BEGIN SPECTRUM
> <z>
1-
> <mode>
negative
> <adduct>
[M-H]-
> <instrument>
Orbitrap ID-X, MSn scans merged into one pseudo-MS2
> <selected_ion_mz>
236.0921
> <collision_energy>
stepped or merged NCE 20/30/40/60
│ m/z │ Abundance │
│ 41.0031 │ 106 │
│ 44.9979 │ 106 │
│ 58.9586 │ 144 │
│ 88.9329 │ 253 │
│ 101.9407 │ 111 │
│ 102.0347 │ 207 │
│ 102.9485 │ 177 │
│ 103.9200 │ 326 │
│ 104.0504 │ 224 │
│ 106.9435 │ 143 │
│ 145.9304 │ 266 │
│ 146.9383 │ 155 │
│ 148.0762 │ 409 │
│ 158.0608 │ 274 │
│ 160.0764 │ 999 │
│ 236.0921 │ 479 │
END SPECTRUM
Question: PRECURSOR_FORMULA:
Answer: C12H14NO4-
Question: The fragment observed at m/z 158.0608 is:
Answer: C10H8NO-
Question: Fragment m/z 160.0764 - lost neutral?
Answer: C2H4O3
Question: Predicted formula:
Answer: C12H15NO4
Question: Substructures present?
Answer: carboxylic acid; methoxy; pyridine
Question: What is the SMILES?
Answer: COC1(c2ccc(C(=O)O)cn2)CCOCC1
